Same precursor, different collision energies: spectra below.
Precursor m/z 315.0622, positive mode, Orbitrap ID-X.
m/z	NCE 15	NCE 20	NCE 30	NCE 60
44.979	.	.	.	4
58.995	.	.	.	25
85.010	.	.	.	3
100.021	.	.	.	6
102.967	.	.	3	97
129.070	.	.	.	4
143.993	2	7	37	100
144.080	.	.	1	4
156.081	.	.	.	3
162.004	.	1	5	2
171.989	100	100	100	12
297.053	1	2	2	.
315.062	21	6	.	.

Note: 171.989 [C6H6NOS2+] is the top peak at low CE, replaced by 143.993 [C5H6NS2+] once the energy is high.
Adduct	[M+H]+
Fragments	171.989 C6H6NOS2+; 143.993 C5H6NS2+; 58.995 C2H3S+
Formula	C16H14N2OS2
Smiles	n1c(C)csc1SCC(=O)Nc1ccc2ccccc2c1
